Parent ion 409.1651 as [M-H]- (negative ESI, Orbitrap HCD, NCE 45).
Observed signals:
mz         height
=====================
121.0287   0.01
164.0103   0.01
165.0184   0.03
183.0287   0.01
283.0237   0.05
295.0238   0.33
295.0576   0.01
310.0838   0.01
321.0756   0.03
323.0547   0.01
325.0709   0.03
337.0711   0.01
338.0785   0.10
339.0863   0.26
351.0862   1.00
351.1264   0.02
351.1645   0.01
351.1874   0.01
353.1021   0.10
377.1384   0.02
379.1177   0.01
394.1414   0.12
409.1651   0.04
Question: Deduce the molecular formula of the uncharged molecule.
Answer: C24H26O6
Question: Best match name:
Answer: 1-Isomangostin
Question: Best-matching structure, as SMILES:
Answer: COc1c(O)cc2oc3cc(O)c4c(c3c(=O)c2c1CC=C(C)C)OC(C)(C)CC4
